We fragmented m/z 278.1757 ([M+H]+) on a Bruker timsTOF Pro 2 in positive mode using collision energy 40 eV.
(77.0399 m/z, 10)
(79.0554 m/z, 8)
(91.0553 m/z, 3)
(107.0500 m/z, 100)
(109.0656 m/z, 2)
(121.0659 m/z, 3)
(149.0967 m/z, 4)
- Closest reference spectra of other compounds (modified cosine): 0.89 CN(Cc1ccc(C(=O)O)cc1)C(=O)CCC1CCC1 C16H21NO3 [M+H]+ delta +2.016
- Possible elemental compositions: C16H23NO3 (+2.3 ppm), C10H24N5O2P (+6.0 ppm), C9H20FN7O2 (+7.8 ppm), C13H27NO3S (-9.9 ppm); 9 CHNOPSFCl formulas within 10 ppm
- What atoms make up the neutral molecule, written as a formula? C16H23NO3
- List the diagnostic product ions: 91.0553 = benzyl/tropylium, 77.0399 = phenyl
- What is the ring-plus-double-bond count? 6
- Output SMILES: CC(C)Oc1ccccc1CN1CC(C)C(C(=O)O)C1
